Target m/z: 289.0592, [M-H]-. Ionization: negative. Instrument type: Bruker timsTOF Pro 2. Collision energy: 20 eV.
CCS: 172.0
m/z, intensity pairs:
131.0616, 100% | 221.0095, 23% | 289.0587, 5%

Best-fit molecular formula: C13H14N4S2
Suggested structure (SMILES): Cc1ccc(Nc2nnc(SCCCC#N)s2)cc1
